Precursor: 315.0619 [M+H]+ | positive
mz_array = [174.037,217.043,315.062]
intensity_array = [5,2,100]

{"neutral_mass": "314.0548", "formula": "C16H14N2OS2", "fragments": "174.037 C10H8NS+", "rdbe": "11", "groups": "amide, pyridine, thiophene", "smiles": "O=C(Cc1ccsc1)NCc1ccnc(-c2cccs2)c1", "instrument": "Orbitrap ID-X", "collision_energy": "NCE 20%"}
